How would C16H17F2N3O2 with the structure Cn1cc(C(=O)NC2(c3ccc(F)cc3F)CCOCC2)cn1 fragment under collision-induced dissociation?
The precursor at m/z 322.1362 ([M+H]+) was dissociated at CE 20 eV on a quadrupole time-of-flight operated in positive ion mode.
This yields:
[126.067   100 "C5H8N3O+", 197.078   81 "C11H11F2O+", 109.040   14 "C5H5N2O+", 127.036   14 "C7H5F2+", 179.067   9 "C11H9F2+", 153.052   9 "C9H7F2+", 167.066   6 "C10H9F2+", 141.051   6 "C8H7F2+", 169.046   5 "C9H7F2O+"]
Ion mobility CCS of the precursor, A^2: 241.6
